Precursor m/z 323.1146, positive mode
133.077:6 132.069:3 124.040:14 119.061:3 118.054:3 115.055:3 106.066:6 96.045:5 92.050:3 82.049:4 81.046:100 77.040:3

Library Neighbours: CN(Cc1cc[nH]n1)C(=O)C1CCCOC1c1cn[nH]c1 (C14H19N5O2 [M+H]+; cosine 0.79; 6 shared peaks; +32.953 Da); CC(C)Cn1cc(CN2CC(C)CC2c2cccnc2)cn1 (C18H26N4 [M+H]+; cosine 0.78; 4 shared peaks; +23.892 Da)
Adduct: [M+H]+
Formula: C17H14N4O3
Smiles: N#Cc1cccc(OCc2ccoc2C(=O)NCc2cc[nH]n2)c1
Instrument: Bruker timsTOF Pro 2
Collision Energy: 60 eV
Ccs: 168.2
